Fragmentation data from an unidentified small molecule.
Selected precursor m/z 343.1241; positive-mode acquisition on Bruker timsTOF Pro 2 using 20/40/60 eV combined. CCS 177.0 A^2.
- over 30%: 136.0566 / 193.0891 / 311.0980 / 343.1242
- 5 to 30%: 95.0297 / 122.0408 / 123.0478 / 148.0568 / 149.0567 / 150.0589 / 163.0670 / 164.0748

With [M+H]+ as the ion type, we get M = 343.1241 - 1.0073 = 342.1168.
10 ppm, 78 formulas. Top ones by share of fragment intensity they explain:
C22H15FN2O -0.1 ppm, 96%
C12H13F3N8O +1.1 ppm, 100%
C14H19FN4O3S +1.9 ppm, 100%
Fragment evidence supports C14H19FN4O3S and C12H13F3N8O equally; accepted formula C14H19FN4O3S at +1.9 ppm with RDBE 7.
Fragment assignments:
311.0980 C13H16FN4O2S+, loss of methanol (CH4O)
150.0589 C5H12NO2S+, loss of C9H8FN3O
123.0478 C4H11O2S+, loss of C10H9FN4O
95.0297 C6H4F+, loss of C8H16N4O3S
Assign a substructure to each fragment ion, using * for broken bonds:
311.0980 *C(CC)CS(=O)(=O)Nc1nnn(-c2ccc(F)cc2)c1C
123.0478 *C(CC)CS(*)(=O)=O
95.0297 *c1ccc(F)cc1
Taken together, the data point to c1(F)ccc(-n2nnc(NS(=O)(=O)CC(CC)OC)c2C)cc1 (C14H19FN4O3S).
